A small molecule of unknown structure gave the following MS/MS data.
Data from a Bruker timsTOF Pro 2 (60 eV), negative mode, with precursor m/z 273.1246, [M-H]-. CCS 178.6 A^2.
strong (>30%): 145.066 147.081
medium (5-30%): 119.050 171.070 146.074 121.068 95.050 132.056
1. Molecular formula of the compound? C15H18N2O3
2. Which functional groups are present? amide; benzene ring
3. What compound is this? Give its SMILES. Cc1cc2c(cc1C)C(C(=O)NC1(C(N)=O)CC1)CO2
4. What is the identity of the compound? N-(1-carbamoylcyclopropyl)-5,6-dimethyl-2,3-dihydro-1-benzofuran-3-carboxamide
